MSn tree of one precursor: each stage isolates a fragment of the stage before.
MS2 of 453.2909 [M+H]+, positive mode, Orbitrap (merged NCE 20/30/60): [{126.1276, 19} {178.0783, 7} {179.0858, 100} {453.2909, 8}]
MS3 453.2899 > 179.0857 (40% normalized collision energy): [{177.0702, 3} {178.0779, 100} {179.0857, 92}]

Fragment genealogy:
C31H37N2O+ -(C17H26N2O)-> C14H11+
formula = C31H36N2O
smiles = Cc1cc(C)c(NC(=O)N(Cc2ccc3c(c2)Cc2ccccc2-3)C2CCCCCC2)c(C)c1
